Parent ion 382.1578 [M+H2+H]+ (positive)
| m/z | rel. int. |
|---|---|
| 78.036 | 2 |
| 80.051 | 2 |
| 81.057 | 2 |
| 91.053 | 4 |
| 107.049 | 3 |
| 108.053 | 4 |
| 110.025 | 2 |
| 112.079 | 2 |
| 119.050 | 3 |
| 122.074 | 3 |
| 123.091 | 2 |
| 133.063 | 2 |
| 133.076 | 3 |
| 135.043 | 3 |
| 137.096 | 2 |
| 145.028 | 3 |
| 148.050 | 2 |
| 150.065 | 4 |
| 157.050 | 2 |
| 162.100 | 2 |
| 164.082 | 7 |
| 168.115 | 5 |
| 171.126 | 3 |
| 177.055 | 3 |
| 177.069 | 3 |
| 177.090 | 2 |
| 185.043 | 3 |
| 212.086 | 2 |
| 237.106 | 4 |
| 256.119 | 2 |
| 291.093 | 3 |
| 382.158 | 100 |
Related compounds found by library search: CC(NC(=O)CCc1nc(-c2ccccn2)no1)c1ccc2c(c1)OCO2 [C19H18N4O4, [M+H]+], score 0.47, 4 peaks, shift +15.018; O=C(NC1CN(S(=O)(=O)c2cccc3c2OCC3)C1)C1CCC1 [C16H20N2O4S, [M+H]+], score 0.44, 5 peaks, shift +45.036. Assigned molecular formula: C18H19F2N3O4. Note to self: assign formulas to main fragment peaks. 164.082 C8H10N3O+; 150.065 C7H8N3O+; 91.053 C7H7+. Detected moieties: amide, methoxy, benzene ring, furan, pyrazole. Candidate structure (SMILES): COCCn1nc(C)c(NC(=O)c2cc3ccc(OC(F)F)cc3o2)c1C. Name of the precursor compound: 6-(difluoromethoxy)-N-[1-(2-methoxyethyl)-3,5-dimethyl-1H-pyrazol-4-yl]-1-benzofuran-2-carboxamide. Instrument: Bruker timsTOF Pro 2. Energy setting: stepped 20/40/60 eV. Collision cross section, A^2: 191.3.
